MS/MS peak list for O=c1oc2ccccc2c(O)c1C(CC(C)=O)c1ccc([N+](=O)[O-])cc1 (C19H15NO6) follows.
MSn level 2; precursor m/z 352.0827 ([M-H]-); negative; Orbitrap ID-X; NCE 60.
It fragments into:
strong (>30%): 145.0287 265.0495
medium (5-30%): 117.0340 161.0236
weak (<5%): 45.9929 175.0266
